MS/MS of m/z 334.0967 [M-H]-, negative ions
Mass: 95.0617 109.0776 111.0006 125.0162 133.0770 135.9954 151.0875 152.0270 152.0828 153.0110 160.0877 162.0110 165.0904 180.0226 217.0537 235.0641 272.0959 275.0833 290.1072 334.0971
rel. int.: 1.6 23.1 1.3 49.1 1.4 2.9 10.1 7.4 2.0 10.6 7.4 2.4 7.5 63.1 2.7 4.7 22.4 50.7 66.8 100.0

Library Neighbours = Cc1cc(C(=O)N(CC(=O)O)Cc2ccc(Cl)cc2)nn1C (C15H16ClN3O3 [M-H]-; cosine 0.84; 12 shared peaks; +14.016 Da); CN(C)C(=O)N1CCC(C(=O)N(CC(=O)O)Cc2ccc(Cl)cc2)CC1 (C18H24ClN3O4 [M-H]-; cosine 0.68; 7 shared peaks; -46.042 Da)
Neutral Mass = 335.1037
Candidate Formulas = C16H18ClN3O3 (+0.9 ppm), C11H20F3NO5S (+7.6 ppm), C11H15F6N3O2 (-8.6 ppm); 71 CHNOPSFCl formulas within 10 ppm
Formula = C16H18ClN3O3
Fragments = 290.1072 C15H17ClN3O-; 180.0226 C9H7ClNO-; 125.0162 C7H6Cl-
Rdbe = 9
Smiles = CCc1cc(C(=O)N(CC(=O)O)Cc2ccc(Cl)cc2)n(C)n1
Instrument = Bruker timsTOF Pro 2
Collision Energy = 20 eV
Ccs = 184.8
